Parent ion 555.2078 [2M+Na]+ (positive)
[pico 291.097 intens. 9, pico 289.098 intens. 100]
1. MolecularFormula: C13H18N2O2S
2. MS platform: Bruker timsTOF Pro 2
3. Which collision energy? 40 eV
4. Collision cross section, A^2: 229.4
